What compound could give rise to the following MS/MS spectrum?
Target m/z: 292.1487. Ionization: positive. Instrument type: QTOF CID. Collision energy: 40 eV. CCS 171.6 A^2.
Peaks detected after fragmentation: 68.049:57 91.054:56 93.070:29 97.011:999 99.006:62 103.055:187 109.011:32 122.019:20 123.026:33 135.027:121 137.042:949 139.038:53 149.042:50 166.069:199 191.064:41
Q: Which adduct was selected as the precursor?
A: [M+H]+
Q: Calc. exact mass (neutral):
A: 291.1405
Q: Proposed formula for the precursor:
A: C15H22N3OS+
Q: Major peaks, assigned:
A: 166.069 C9H12NS+; 137.042 C8H9S+; 97.011 C5H5S+
Q: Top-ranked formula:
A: C15H21N3OS
Q: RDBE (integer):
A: 7
Q: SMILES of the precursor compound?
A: c1cc(C2CCCN2Cc2noc(C(C)(C)C)n2)cs1
